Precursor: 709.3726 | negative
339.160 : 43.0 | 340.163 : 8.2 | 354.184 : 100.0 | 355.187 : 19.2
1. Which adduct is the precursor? [2M-H]-
2. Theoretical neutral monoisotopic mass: 355.1896
3. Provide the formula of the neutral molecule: C20H25N3O3
4. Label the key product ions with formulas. 354.184 C20H24N3O3-
5. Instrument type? Bruker timsTOF Pro 2
6. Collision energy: 20/40/60 eV combined
7. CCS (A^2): 260.1
